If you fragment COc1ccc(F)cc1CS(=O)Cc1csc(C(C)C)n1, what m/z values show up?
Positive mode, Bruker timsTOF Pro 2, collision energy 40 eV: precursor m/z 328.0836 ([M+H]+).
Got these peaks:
**tall, > 30 %** 109.045 [C7H6F+]; 139.056 [C8H8FO+]; 141.061 [C7H11NS+]
**medium, 5–30 %** 70.995; 83.029 [C5H4F+]; 111.061 [C7H8F+]; 126.038 [C6H8NS+]; 140.055
**short, ≤ 5 %** 91.055 [C7H7+]; 137.051
